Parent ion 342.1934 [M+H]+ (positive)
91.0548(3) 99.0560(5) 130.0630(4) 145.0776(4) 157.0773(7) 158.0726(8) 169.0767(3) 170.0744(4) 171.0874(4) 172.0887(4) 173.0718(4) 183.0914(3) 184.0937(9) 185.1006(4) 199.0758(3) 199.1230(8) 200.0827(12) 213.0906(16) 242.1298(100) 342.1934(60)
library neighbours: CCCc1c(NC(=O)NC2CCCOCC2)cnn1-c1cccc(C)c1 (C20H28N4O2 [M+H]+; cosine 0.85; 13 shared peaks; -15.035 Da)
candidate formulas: C9H25FN9O2P (+2.5 ppm), C18H23N5O2 (+2.8 ppm), C10H27N7O4S (+4.7 ppm), C13H24ClN9 (+5.3 ppm), C15H29F2NO3S (+7.3 ppm); 32 CHNOPSFCl formulas within 10 ppm
formula: C18H23N5O2
groups: lactam; urea; benzene ring; piperazine; pyrazole
smiles: CCCc1c(NC(=O)N2CCNC(=O)C2)cnn1-c1ccc(C)cc1
instrument: Bruker timsTOF Pro 2
collision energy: stepped 20/40/60 eV
ccs: 188.5
